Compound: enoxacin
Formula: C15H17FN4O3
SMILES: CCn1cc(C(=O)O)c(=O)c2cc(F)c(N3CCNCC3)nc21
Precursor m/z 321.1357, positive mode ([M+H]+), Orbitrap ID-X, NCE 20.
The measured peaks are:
321.1359 (100), 303.1248 (3), 277.1464 (51), 257.1399 (40), 234.1040 (30), 229.1087 (3), 206.0726 (3)
